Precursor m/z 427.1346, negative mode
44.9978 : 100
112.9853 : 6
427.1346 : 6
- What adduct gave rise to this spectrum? [M+HCOO]-
- Neutral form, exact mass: 382.1363
- Possible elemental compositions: C18H23FN2O4S (+0.4 ppm), C20H27ClO3S (-1.4 ppm), C18H21ClF2N4O (-2.1 ppm), C21H22N2O3S (+3.4 ppm), C23H20F2O3 (-4.3 ppm); 64 CHNOPSFCl formulas within 5 ppm
- Write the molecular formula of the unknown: C18H23FN2O4S
- Double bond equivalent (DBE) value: 8
- Deduced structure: CS(=O)(=O)CC1CCCN(C(=O)C2CC(=O)N(c3cccc(F)c3)C2)C1
- Instrument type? Orbitrap ID-X
- Which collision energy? NCE 15
